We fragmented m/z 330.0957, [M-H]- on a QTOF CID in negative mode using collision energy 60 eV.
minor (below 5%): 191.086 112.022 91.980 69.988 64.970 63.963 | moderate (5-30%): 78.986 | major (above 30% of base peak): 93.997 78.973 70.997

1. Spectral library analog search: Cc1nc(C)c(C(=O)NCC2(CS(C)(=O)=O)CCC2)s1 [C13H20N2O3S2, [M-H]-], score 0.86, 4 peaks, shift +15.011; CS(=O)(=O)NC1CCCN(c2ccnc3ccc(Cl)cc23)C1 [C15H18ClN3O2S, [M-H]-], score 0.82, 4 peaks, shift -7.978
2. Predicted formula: C13H21N3O3S2
3. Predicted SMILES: Cc1nc(C)c(C(=O)N2CCCCC2CNS(C)(=O)=O)s1
